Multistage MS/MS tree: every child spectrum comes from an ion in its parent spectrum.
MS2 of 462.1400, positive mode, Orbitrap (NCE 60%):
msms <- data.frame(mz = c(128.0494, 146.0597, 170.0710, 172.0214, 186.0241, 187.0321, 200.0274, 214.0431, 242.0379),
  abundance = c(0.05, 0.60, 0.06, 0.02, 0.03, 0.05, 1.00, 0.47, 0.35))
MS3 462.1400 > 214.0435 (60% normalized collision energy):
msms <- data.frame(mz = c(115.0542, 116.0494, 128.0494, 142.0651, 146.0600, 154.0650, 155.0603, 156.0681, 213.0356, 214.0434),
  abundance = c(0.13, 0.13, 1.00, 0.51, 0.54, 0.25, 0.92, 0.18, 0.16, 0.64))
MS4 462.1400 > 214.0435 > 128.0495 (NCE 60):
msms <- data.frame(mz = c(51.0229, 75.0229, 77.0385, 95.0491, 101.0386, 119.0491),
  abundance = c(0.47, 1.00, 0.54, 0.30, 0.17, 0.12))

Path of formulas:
C24H21FN5O2S+ -(C13H13FN2O2)-> C11H8N3S+ -(C2H2N2S)-> C9H6N+
Adduct: [M+H]+. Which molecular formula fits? C24H20FN5O2S. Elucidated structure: O=C(CSc1nnc2ccc3ccccc3n12)N1CCC(c2noc3ccc(F)cc23)CC1.
